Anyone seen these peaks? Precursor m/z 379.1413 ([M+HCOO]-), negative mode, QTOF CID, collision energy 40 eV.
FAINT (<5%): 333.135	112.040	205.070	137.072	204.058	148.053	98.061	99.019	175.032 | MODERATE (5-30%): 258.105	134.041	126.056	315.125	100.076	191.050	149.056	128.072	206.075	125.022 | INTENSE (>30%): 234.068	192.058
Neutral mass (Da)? 334.1441. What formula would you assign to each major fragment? 315.125 C16H16FN4O2-, 258.105 C14H13FN3O-, 234.068 C11H9FN3O2-, 192.058 C9H7FN3O-, 126.056 C6H8NO2-. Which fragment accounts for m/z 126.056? C6H8NO2-. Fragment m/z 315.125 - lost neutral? CH4O3. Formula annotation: C16H19FN4O3. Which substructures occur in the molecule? amide, alcohol, benzene ring, pyrrolidine, aryl fluoride. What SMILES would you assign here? c1cc(Cc2noc(N3CC(O)C(CC(=O)NC)C3)n2)ccc1F.
